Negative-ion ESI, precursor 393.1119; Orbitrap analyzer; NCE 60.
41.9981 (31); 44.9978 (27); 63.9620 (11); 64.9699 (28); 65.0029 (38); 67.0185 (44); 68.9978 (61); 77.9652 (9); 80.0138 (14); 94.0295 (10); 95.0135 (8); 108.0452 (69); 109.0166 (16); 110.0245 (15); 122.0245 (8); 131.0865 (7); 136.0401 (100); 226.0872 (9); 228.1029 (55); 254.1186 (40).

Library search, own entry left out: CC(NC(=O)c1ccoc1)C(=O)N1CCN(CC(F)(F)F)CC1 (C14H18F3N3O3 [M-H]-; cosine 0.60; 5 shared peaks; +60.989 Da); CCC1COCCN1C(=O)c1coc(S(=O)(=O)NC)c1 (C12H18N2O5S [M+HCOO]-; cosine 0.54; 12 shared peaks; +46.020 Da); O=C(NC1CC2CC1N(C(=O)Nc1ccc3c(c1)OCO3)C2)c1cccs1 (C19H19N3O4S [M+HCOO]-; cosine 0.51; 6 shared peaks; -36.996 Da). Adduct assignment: [M+HCOO]-. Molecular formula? C17H20N2O4S. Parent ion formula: C18H21N2O6S-. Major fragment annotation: 254.1186 C16H16NO2-, 228.1029 C14H14NO2-, 136.0401 C7H6NO2-, 108.0452 C6H6NO-, 67.0185 C4H3O-. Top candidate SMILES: CNS(=O)(=O)c1cc(C(=O)N2CCC(c3ccccc3C)C2)co1. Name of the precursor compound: N-methyl-4-[3-(2-methylphenyl)pyrrolidine-1-carbonyl]furan-2-sulfonamide.
